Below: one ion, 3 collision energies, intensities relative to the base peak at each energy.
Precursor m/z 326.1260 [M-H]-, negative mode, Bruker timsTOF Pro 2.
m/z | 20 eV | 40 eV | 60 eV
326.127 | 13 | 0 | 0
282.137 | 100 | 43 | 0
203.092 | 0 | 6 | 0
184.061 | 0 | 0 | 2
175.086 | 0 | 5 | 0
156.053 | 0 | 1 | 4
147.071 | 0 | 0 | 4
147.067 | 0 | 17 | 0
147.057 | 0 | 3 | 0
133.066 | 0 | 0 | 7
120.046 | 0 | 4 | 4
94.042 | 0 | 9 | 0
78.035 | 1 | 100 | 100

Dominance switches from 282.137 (C15H16N5O-) to 78.035 (C5H4N-) across the collision energy range.
Question: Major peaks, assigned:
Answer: 282.137 C15H16N5O-; 147.067 C7H7N4-; 78.035 C5H4N-
Question: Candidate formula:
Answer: C16H17N5O3
Question: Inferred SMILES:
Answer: O=C(NC1CCN(c2ncccn2)CC1)c1ccc(C(=O)O)nc1
